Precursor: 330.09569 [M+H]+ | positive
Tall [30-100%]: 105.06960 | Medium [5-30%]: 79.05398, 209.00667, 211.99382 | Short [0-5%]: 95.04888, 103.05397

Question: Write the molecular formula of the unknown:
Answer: C18H16FNO2S
Question: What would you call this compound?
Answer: 4-fluoro-3-methoxy-N-[(2-methylphenyl)methyl]-1-benzothiophene-2-carboxamide
Question: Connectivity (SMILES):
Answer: c1(CNC(=O)c2sc3cccc(F)c3c2OC)ccccc1C
Question: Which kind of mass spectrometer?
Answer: Orbitrap ID-X
Question: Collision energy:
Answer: NCE 60%
